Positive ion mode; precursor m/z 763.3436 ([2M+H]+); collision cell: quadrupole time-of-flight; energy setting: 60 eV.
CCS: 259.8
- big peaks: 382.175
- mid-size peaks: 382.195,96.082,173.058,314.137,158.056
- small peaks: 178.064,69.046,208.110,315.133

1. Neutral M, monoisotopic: 381.1664
2. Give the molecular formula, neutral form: C19H22F3N3O2
3. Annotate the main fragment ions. 96.082 C6H10N+; 69.046 C3H5N2+
4. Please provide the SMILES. O=C(CCc1ccccc1C(F)(F)F)NC1CC(Cn2ccnc2)CC1O
